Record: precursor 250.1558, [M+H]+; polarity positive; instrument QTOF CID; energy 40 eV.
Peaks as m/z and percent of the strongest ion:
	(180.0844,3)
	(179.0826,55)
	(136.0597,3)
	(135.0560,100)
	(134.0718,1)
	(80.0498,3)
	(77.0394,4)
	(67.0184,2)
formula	C13H19N3O2
fragments	179.0826 C9H11N2O2+, 135.0560 C7H7N2O+
smiles	CC1Cc2c(C(=O)NCC3CC3)n[nH]c2C(C)O1
